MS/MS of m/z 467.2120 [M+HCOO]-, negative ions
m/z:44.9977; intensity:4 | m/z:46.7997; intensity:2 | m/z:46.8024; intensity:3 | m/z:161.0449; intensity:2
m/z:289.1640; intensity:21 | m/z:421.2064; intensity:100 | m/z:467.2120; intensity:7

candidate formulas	C16H26N10O4 (-0.1 ppm), C24H30N4OS (-0.6 ppm), C19H33F2N2O4P (-1.9 ppm), C19H34O10 (-3.3 ppm); 57 CHNOPSFCl formulas within 5 ppm
formula	C19H34O10
np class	Fatty acids; Fatty acyl glycosides
groups	alcohol, glycoside
smiles	C=CC(CCCCC)OC1OC(COC2OCC(O)C(O)C2O)C(O)C(O)C1O
name	1-Octen-3-yl primeveroside
reported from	Sedum sarmentosum, Trifolium subterraneum, Trifolium resupinatum, among others
instrument	Orbitrap ID-X
collision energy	NCE 15%
